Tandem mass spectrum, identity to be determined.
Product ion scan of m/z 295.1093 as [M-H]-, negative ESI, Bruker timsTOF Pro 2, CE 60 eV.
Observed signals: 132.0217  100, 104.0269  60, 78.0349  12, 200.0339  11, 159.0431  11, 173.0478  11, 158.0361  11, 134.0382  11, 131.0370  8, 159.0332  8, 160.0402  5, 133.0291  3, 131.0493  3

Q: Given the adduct [M-H]-, what is the neutral mass? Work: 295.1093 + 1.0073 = 296.1166 Da.
Candidates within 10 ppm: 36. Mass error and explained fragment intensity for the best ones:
C10H16N8OS -0.7 ppm, 100%
C17H16N2O3 +1.6 ppm, 100%
C12H17ClN6O +4.5 ppm, 100%
Rather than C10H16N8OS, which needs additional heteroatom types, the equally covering C17H16N2O3 is selected (+1.6 ppm, RDBE 11).
Candidate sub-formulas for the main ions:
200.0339 C11H6NO3-, loss of C6H9N
173.0478 C10H7NO2-, loss of C7H8NO
159.0431 C10H7O2-, loss of C7H8N2O
158.0361 C10H6O2-, loss of C7H9N2O
134.0382 C8H6O2-, loss of C9H9N2O
132.0217 C8H4O2-, loss of C9H11N2O
131.0370 C8H5NO-, loss of C9H10NO2
104.0269 C7H4O-, loss of C10H11N2O2
78.0349 C5H4N-, loss of C12H11NO3
Candidate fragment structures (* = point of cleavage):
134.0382 *Oc1cccc2cc(*)oc12
132.0217 *Oc1cccc2cc(*)oc12
78.0349 *c1cccnc1
Record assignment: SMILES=c12cccc(OC)c1oc(C(C)NC(=O)c1cccnc1)c2; formula=C17H16N2O3
